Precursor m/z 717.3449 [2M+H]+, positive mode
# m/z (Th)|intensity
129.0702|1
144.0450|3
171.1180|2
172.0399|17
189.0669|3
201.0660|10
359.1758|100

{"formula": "C23H22N2O2", "precursor_ion": "C46H45N4O4+", "groups": "amide; benzene ring; pyridine; pyrrolidine", "smiles": "O=C(c1cc2ccccc2c(=O)[nH]1)N1CC(c2ccccc2)C2CCCC21", "name": "3-{3-phenyl-octahydrocyclopenta[b]pyrrole-1-carbonyl}-1,2-dihydroisoquinolin-1-one", "instrument": "Bruker timsTOF Pro 2", "collision_energy": "stepped 20/40/60 eV", "ccs": "277.0"}
